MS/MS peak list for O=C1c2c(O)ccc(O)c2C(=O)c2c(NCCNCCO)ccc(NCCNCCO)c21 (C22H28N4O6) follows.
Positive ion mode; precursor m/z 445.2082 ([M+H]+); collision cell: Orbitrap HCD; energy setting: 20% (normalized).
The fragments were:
70.0647		4 "C4H8N+",
88.0752		100 "C4H10NO+",
297.0863		5 "C16H13N2O4+",
323.1032		2 "C18H15N2O4+",
358.1395		23 "C18H20N3O5+",
384.1550		3 "C20H22N3O5+",
445.2083		19 "C22H29N4O6+"
